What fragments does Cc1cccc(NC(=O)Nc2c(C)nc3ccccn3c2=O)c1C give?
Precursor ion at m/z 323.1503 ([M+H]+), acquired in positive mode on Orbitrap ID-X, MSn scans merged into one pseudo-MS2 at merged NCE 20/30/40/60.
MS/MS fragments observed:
(51.0229 0.057)
(78.0337 0.081)
(94.0650 0.044)
(96.0443 0.433)
(119.0603 0.226)
(121.0759 0.484)
(122.0963 0.040)
(131.0603 0.124)
(133.0634 0.044)
(146.0711 0.164)
(148.0868 0.148)
(174.0662 0.084)
(176.0819 1.000)
(202.0611 0.738)
(323.1505 0.578)
